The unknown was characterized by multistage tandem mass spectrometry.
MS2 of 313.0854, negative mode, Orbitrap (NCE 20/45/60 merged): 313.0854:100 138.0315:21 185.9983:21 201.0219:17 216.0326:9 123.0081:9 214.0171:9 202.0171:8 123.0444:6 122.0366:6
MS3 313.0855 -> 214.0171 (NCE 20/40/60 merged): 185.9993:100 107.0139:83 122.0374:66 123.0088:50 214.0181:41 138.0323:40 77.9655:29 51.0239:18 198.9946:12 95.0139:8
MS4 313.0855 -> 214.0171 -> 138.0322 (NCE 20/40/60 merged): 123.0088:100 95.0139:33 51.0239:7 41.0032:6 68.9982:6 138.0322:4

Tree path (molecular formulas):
C13H17N2O5S- -(C5H9NO)-> C8H8NO4S-
1. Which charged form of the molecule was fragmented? [M-H]-
2. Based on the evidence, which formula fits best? C13H18N2O5S
3. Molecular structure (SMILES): N(C(=O)CNS(=O)(=O)c1ccc(OC)c(OC)c1)C1CC1
